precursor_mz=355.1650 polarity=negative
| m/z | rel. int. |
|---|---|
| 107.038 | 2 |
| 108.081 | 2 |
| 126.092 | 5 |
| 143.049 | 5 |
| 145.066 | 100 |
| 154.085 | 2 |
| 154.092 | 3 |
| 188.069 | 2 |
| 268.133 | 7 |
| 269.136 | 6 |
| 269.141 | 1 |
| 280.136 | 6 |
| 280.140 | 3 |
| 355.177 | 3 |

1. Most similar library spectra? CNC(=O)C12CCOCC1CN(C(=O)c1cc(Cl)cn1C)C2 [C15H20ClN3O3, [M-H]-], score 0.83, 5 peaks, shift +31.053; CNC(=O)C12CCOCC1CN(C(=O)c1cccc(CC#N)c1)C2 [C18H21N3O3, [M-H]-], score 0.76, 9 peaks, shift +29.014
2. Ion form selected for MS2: [M-H]-
3. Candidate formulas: C10H22F2N8O4 (-2.6 ppm), C13H29N2O7P (+2.9 ppm), C20H24N2O4 (-3.7 ppm); 59 CHNOPSFCl formulas within 10 ppm
4. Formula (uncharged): C20H24N2O4
5. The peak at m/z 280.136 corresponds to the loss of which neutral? C2H5NO2
6. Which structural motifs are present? amide, benzene ring, pyrrolidine, furan
7. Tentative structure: CCc1oc2ccccc2c1C(=O)N1CC2COCCC2(C(=O)NC)C1
8. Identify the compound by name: (3aR,7aR)-2-(2-ethyl-1-benzofuran-3-carbonyl)-N-methyl-octahydropyrano[3,4-c]pyrrole-7a-carboxamide
9. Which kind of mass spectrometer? Bruker timsTOF Pro 2
10. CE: 40 eV
11. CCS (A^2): 189.7
